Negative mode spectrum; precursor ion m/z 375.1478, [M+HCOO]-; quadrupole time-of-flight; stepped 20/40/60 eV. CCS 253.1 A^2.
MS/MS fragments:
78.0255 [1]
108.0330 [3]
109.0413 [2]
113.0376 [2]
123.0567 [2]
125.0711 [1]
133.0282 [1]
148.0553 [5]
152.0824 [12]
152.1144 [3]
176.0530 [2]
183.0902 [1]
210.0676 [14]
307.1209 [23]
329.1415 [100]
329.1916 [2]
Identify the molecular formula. C17H19FN4O2
Can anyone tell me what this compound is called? N-(4-fluoro-2,3-dihydro-1H-inden-1-yl)-3-hydroxy-1-methyl-1H,4H,5H,6H,7H-pyrazolo[3,4-c]pyridine-6-carboxamide
Write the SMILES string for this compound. Cn1nc(O)c2c1CN(C(=O)NC1CCc3c(F)cccc31)CC2
